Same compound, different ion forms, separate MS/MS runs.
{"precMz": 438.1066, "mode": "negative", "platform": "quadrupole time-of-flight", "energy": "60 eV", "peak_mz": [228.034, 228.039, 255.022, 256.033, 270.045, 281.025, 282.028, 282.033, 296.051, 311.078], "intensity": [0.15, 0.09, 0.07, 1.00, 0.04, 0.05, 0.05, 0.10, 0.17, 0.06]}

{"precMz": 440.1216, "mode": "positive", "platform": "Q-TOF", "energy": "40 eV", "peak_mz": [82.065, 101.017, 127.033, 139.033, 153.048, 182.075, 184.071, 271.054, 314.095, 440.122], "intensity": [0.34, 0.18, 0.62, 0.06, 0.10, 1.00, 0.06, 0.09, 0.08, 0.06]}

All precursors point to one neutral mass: 439.1139 from 438.1066 as [M-H]-, 439.1143 from 440.1216 as [M+H]+.
formula: C21H21N5O2S2
fragments: from the [M+H]+ precursor, 182.075 C8H12N3S+; 153.048 C7H9N2S+; 127.033 C5H7N2S+; 101.017 C3H5N2S+; 82.065 C5H8N+
smiles: COc1ccc(-c2cc3nc(CN4CCN(c5nccs5)CC4)[nH]c(=O)c3s2)cc1
